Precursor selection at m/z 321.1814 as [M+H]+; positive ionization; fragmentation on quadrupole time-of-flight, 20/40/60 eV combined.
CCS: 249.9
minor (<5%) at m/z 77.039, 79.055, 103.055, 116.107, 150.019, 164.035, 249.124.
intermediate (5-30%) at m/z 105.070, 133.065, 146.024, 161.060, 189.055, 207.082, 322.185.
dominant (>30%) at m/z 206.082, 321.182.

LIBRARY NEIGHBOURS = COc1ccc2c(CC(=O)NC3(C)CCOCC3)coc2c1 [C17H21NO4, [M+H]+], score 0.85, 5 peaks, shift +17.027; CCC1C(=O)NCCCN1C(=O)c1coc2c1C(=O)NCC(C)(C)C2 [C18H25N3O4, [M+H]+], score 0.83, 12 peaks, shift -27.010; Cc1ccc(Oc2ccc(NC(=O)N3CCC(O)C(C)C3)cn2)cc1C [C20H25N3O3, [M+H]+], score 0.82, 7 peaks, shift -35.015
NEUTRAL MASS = 320.1736
FORMULA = C17H24N2O4
PRECURSOR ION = C17H25N2O4+
SMILES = CC1CCOCCN1C(=O)c1coc2c1C(=O)NCC(C)(C)C2
